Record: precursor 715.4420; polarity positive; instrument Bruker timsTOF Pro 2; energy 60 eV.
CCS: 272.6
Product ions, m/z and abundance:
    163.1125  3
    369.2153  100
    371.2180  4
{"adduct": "[2M+Na]+", "formula": "C20H30N2O3", "smiles": "CCCOc1ccc(CNC(=O)C2CCCCN2C(=O)CC)c(C)c1", "name": "N-[(2-methyl-4-propoxyphenyl)methyl]-1-propanoylpiperidine-2-carboxamide"}
